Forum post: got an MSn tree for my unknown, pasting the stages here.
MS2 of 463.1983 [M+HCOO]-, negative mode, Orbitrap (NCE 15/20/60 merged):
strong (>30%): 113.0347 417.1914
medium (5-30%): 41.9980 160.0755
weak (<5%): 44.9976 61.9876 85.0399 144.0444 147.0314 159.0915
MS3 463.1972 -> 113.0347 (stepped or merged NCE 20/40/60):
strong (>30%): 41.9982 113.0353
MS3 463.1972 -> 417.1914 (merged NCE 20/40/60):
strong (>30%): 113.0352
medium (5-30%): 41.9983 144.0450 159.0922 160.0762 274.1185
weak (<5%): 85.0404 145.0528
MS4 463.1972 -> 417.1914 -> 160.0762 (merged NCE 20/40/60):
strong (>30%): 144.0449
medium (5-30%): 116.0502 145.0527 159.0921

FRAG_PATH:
C25H27N4O5- -(C21H22N2O3)-> C4H5N2O2-
C25H27N4O5- -(CH2O2)-> C24H25N4O3- -(C14H15N3O2)-> C10H10NO-
formula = C24H26N4O3
class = Organic acids and derivatives > Carboxylic acids and derivatives
smiles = COc1ccc2c(c1)cc(C(=O)NC(C)C(=O)NCCc1c[nH]c3ccccc13)n2C
